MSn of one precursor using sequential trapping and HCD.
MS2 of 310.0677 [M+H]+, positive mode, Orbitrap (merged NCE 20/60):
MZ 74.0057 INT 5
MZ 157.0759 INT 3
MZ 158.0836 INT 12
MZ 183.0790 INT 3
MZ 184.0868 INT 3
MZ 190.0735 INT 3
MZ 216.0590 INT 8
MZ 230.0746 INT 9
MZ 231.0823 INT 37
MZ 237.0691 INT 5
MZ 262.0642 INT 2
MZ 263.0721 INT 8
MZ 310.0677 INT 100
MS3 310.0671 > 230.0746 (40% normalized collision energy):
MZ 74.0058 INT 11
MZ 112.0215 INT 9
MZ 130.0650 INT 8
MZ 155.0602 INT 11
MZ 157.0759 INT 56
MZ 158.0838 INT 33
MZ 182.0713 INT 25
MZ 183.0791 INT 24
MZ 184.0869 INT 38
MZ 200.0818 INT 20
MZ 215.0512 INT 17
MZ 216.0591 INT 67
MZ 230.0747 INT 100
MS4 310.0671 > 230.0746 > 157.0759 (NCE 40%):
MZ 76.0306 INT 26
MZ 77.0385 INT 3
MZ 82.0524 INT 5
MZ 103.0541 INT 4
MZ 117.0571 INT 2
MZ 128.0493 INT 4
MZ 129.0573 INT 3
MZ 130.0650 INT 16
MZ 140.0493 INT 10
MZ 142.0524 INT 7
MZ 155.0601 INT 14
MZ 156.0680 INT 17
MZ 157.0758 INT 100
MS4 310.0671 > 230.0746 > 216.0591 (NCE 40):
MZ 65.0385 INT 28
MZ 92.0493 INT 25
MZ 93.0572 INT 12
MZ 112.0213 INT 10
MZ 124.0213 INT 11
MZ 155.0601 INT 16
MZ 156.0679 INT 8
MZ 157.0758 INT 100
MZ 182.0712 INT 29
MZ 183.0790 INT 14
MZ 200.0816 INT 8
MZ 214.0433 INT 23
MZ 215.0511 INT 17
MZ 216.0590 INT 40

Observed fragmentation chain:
C13H16N3O2S2+ -(CH4O2S)-> C12H12N3S+ -(CH2)-> C11H10N3S+
Q: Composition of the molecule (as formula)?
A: C13H15N3O2S2
Q: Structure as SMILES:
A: CSc1ncc(C)c(Nc2ccc(S(C)(=O)=O)cc2)n1
